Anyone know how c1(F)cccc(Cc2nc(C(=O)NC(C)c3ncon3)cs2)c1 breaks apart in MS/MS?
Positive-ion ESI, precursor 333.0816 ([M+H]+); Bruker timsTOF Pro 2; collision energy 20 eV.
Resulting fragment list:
INTENSE (over 30%): 220.0232 263.0652 333.0815
MODERATE (5 to 30%): 219.0392 222.0209 272.0654
FAINT (up to 5%): 238.0336 265.0611 287.0763 315.0711
CCS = 177.6
